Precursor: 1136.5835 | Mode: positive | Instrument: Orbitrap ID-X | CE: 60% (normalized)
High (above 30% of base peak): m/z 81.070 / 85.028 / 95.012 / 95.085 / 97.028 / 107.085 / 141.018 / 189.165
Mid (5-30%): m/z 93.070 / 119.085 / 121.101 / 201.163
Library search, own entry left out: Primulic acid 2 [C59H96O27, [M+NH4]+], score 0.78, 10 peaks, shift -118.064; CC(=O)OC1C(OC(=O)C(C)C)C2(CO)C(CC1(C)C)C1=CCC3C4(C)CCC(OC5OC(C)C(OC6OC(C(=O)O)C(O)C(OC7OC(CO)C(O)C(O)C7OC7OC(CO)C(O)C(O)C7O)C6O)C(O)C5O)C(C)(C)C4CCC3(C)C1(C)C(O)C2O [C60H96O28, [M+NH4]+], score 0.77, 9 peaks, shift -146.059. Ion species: [M+NH4]+. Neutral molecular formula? C54H86O24. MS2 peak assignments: 141.018 C6H5O4+, 95.012 C5H3O2+, 85.028 C4H5O2+. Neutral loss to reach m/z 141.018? C48H85NO20. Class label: Lipids and lipid-like molecules > Prenol lipids > Terpene glycosides. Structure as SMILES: CC1(C)CCC2(C(=O)OC3OC(CO)C(O)C(O)C3O)CCC3(C)C(=CCC4C5(C)CCC(OC6OC(C(=O)O)C(OC7OC(CO)C(O)C(O)C7O)C(OC7OC(CO)C(O)C(O)C7O)C6O)C(C)(C)C5CCC43C)C2C1.
